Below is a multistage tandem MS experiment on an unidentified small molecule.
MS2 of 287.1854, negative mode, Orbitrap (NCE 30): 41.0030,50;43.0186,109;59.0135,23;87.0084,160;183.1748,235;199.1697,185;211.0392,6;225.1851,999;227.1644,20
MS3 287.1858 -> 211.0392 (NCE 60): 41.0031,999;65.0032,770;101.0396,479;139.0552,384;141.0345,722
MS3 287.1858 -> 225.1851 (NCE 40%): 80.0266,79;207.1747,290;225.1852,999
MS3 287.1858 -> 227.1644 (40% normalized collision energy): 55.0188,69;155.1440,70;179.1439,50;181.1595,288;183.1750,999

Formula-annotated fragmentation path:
C15H27O5- -(CH2O3)-> C14H25O2-
C15H27O5- -(C2H4O2)-> C13H23O3-
- Ionized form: [M-H]-
- Chemical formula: C15H28O5
- Which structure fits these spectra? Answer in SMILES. CCCCCCCCCCC(C(=O)O)C(O)CC(=O)O
